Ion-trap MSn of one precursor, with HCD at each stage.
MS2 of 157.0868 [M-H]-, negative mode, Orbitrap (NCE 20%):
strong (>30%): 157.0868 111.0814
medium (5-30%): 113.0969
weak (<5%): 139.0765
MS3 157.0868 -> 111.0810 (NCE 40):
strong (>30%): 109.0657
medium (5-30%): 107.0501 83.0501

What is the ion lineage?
C8H13O3- -(CH2O2)-> C7H11O-
Formula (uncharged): C8H14O3. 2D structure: O=C(O)CC1CCCCC1O.
